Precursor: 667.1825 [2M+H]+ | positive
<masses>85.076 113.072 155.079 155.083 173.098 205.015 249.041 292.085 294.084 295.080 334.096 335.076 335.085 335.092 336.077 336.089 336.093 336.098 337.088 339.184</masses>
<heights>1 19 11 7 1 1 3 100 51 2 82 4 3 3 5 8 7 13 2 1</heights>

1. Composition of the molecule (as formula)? C16H16ClN3O3
2. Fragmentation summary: 334.096 C16H17ClN3O3+; 292.085 C14H15ClN3O2+; 113.072 C5H9N2O+
3. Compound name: 1-{4-[5-(3-chlorophenyl)-1,2-oxazole-3-carbonyl]piperazin-1-yl}ethan-1-one
4. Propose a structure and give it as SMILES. CC(=O)N1CCN(C(=O)c2cc(-c3cccc(Cl)c3)on2)CC1
5. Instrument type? Bruker timsTOF Pro 2
6. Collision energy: 40 eV
7. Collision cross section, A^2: 253.2
